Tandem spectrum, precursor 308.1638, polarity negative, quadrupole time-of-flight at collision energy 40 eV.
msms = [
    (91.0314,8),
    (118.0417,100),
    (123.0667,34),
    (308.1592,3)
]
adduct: [M-H]-
neutral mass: 309.1702
formula: C16H19N7
smiles: CNc1cc(N2CCCC2CNc2cccc(C#N)n2)ncn1
name: 6-[({1-[6-(methylamino)pyrimidin-4-yl]pyrrolidin-2-yl}methyl)amino]pyridine-2-carbonitrile
